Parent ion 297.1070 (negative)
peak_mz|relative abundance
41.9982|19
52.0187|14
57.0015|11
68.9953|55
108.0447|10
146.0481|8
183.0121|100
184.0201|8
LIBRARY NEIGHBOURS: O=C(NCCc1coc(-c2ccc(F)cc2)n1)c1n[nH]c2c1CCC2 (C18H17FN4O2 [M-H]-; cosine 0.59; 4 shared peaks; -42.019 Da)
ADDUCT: [M-H]-
NEUTRAL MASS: 298.1140
FORMULA: C11H17F3N2O4
FRAGMENTS: 68.9953 CF3-, 52.0187 C3H2N-, 41.9982 CNO-
DIAGNOSTIC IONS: 41.9982 = cyanate
SMILES: COC1(C(=O)O)CCN(C(=O)N(C)CC(F)(F)F)CC1
INSTRUMENT: Orbitrap ID-X
COLLISION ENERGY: NCE 60
